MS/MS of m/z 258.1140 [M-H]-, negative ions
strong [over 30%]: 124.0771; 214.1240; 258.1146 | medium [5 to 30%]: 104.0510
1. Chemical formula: C15H17NO3
2. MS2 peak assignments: 214.1240 C14H16NO-; 124.0771 C7H10NO-; 104.0510 C7H6N-
3. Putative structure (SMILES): O=C(O)c1cccc(CNC(=O)C2CC2C2CC2)c1
4. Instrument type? Bruker timsTOF Pro 2
5. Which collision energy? 20/40/60 eV combined
6. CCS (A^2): 173.6
